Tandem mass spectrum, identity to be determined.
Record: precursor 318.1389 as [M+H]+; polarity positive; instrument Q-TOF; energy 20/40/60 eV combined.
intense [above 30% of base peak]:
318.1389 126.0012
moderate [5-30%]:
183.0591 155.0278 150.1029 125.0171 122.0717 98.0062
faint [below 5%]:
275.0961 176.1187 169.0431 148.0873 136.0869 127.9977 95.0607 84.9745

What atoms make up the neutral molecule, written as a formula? C15H19N5OS
SMILES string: Cc1ccc(N2CCCN(C(=O)c3csc(C)n3)CC2)nn1
